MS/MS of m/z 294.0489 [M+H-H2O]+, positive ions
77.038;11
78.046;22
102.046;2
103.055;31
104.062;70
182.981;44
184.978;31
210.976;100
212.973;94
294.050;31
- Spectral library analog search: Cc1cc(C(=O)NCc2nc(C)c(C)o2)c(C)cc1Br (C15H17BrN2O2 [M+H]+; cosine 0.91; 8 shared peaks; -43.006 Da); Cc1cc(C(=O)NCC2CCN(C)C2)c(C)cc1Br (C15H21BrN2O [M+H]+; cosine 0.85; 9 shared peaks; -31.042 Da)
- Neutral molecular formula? C14H18BrNO2
- What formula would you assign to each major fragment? 210.976 C9H8BrO+; 182.981 C8H8Br+; 104.062 C8H8+; 103.055 C8H7+; 77.038 C6H5+
- Which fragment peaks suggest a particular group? 77.038 = phenyl
- Best-matching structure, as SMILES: Cc1cc(C(=O)NCC2(O)CCC2)c(C)cc1Br
- Which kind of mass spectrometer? Bruker timsTOF Pro 2
- CE: 20/40/60 eV combined
- Collision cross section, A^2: 160.2
